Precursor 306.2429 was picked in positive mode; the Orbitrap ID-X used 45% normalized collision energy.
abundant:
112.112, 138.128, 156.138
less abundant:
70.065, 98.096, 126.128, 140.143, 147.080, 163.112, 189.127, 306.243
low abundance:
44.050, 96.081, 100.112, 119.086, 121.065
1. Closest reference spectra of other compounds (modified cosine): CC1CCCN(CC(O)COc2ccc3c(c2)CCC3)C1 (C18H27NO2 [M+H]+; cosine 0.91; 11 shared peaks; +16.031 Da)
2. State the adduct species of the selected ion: [M+H]+
3. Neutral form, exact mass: 305.2355
4. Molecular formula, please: C19H31NO2
5. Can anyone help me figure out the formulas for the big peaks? 189.127 C13H17O+, 163.112 C11H15O+, 156.138 C9H18NO+, 147.080 C10H11O+, 138.128 C9H16N+, 112.112 C7H14N+, 98.096 C6H12N+, 70.065 C4H8N+
6. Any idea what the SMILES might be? Cc1ccc(C(C)C)c(OCC(O)CN2CCC(C)CC2)c1
